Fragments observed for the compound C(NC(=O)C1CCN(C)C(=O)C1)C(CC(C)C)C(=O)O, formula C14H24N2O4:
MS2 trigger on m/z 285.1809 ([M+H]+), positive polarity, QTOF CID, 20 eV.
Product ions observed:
S [over 30%]: [111.081 [C7H11O+]	140.071 [C7H10NO2+]	267.171 [C14H23N2O3+]	285.181 [C14H25N2O4+]]
M [5 to 30%]: [93.070 [C7H9+]	139.087 [C7H11N2O+]	169.098 [C8H13N2O2+]]
Collision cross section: 163.8
